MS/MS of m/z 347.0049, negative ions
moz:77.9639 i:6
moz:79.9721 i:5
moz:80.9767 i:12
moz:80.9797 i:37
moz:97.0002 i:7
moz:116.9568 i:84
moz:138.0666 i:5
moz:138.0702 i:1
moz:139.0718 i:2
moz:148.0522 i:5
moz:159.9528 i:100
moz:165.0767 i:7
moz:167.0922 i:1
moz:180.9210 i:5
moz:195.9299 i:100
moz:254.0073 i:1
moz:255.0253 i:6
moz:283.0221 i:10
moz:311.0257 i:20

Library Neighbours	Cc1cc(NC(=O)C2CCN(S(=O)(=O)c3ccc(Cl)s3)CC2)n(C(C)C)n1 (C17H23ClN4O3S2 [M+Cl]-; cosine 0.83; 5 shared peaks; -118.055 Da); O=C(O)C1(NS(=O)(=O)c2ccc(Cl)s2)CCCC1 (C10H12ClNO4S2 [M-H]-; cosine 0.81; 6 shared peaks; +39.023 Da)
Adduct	[M-H]-
Formula	C11H13ClN4O3S2
Precursor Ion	C11H12ClN4O3S2-
Fragments	195.9299 C4H3ClNO2S2-; 159.9528 C4H2NO2S2-; 116.9568 C4H2ClS-
Smiles	O=c1nc(C2CCN(S(=O)(=O)c3ccc(Cl)s3)CC2)[nH][nH]1
Name	5-{1-[(5-chlorothiophen-2-yl)sulfonyl]piperidin-4-yl}-2,3-dihydro-1H-1,2,4-triazol-3-one
Instrument	Bruker timsTOF Pro 2
Collision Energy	40 eV
Ccs	191.8
